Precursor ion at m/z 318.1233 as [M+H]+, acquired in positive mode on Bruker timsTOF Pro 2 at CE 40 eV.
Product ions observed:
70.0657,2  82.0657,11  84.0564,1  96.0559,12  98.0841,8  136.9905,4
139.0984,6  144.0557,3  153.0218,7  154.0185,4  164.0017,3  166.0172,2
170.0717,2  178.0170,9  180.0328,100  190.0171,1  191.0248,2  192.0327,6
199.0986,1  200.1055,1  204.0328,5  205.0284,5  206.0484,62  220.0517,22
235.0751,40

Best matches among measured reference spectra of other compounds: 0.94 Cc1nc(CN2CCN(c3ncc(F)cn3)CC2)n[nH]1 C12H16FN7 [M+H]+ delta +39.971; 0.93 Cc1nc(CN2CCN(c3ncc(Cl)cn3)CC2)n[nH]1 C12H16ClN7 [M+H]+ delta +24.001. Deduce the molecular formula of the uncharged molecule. C14H16ClN7. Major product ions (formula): 235.0751 C11H12ClN4+; 220.0517 C10H9ClN4+; 206.0484 C10H9ClN3+; 180.0328 C8H7ClN3+; 96.0559 C4H6N3+. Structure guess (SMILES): Cc1nc(CN2CCN(c3ncc(C#N)cc3Cl)CC2)n[nH]1.
